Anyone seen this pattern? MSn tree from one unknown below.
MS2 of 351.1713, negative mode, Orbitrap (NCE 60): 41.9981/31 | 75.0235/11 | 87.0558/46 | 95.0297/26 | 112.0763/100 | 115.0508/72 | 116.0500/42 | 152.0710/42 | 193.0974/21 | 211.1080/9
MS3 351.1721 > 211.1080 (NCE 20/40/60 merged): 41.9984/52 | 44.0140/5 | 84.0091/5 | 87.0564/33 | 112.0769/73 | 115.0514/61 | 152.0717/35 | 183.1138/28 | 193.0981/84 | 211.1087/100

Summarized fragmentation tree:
C18H24FN2O4- -(C8H9FO)-> C10H15N2O3-
Adduct:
[M-H]-
Write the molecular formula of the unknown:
C18H25FN2O4
Connectivity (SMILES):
CC(O)C(NC(=O)C1CCCC1)C(=O)NCC(O)c1ccccc1F
